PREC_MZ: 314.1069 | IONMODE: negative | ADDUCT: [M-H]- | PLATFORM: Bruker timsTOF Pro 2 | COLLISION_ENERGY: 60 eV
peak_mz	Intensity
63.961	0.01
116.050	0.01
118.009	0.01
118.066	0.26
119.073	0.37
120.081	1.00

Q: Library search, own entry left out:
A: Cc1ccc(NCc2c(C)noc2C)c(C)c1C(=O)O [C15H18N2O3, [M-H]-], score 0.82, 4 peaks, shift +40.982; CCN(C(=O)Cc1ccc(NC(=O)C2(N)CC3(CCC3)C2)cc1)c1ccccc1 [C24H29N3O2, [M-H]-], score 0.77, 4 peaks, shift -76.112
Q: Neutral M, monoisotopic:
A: 315.1140
Q: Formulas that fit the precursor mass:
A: C10H17F4N5S (+0.3 ppm), C14H21NO5S (+0.4 ppm), C12H24ClFNO3P (-7.8 ppm), C14H22ClN3OS (-9.6 ppm); 43 CHNOPSFCl formulas within 10 ppm
Q: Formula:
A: C14H21NO5S
Q: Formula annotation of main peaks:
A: 120.081 C8H10N-; 118.066 C8H8N-
Q: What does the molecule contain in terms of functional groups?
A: carboxylic acid, methoxy, aniline nitrogen, sulfonamide, benzene ring
Q: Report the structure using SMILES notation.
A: COC(C)(C)CS(=O)(=O)Nc1cc(C)c(C)cc1C(=O)O
